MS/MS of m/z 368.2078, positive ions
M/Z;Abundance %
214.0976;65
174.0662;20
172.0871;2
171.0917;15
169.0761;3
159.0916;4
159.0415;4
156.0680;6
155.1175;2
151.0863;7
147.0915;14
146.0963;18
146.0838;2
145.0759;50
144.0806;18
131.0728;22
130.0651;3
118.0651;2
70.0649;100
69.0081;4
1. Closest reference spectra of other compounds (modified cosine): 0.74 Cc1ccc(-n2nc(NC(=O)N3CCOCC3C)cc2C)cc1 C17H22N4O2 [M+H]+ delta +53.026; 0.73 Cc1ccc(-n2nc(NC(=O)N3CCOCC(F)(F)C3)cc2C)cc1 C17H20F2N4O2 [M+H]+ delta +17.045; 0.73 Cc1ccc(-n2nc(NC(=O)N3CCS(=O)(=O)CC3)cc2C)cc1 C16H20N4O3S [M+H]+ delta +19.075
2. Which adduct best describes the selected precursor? [M+H]+
3. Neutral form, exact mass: 367.2008
4. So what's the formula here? C20H25N5O2
5. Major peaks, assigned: 214.0976 C12H12N3O+, 174.0662 C9H8N3O+, 70.0649 C4H8N+
6. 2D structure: Cc1ccc(-n2nc(NC(=O)N3CCCC3C(=O)NC3CC3)cc2C)cc1
7. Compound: N2-cyclopropyl-N1-[5-methyl-1-(4-methylphenyl)-1H-pyrazol-3-yl]pyrrolidine-1,2-dicarboxamide
8. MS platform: Orbitrap ID-X
9. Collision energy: 60% (normalized)
